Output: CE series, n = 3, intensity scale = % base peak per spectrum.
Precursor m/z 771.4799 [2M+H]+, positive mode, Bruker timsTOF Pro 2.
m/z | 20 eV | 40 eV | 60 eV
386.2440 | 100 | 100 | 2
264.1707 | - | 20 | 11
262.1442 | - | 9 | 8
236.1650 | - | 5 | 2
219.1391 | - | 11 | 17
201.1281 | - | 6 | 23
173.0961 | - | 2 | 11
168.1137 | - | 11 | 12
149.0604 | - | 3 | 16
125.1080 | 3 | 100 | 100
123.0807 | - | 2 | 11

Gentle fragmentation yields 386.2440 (C22H32N3O3+) as the main ion, while stronger fragmentation makes 125.1080 (C7H13N2+) the main ion.
- Can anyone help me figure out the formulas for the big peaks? 386.2440 C22H32N3O3+, 264.1707 C14H22N3O2+, 219.1391 C14H19O2+, 201.1281 C14H17O+, 173.0961 C12H13O+, 168.1137 C8H14N3O+, 125.1080 C7H13N2+, 123.0807 C8H11O+
- Which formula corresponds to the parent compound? C22H31N3O3
- Which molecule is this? 1-(2-cyanocyclohexyl)-3-{[4-(2-methoxy-5-methylphenyl)oxan-4-yl]methyl}urea
- What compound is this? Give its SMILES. C1(C#N)CCCCC1NC(=O)NCC1(c2cc(C)ccc2OC)CCOCC1
